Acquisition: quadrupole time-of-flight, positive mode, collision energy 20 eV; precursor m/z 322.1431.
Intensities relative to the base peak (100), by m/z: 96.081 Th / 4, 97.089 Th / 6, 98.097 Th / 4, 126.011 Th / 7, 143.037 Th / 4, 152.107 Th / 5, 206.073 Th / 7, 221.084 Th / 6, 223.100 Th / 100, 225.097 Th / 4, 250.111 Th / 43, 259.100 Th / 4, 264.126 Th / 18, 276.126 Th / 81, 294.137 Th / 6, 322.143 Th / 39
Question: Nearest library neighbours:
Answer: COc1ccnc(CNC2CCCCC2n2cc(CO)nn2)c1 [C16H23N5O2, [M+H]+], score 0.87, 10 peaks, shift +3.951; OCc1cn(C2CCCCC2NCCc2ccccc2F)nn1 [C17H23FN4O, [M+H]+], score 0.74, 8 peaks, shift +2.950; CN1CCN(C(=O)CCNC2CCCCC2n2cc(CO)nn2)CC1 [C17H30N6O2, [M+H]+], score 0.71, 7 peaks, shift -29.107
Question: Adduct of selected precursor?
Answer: [M+H]+
Question: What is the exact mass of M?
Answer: 321.1356
Question: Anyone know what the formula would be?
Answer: C15H20ClN5O
Question: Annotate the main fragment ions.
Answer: 223.100 C12H16ClN2+, 221.084 C12H14ClN2+, 206.073 C12H13ClN+, 126.011 C6H5ClN+, 97.089 C6H11N+
Question: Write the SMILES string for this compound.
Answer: OCc1cn(C2CCCCC2NCc2ccc(Cl)cn2)nn1
